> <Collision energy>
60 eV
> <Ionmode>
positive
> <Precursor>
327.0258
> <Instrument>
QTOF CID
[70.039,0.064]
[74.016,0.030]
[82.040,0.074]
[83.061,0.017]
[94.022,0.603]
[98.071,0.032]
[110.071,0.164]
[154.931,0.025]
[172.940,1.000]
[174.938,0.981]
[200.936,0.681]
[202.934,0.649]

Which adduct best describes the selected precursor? [M+H]+
Identify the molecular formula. C12H12BrFN4O
Give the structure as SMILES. CCn1cnnc1CNC(=O)c1cc(Br)ccc1F
